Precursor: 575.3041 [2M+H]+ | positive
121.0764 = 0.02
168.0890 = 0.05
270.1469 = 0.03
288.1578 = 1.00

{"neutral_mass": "287.1495", "formula": "C13H17N7O", "rdbe": "9", "groups": "amide; pyrazole", "smiles": "O=C(c1nc2n(n1)CCCN2)N1CCCc2n[nH]cc2C1", "instrument": "Bruker timsTOF Pro 2", "collision_energy": "40 eV", "ccs": "222.3"}
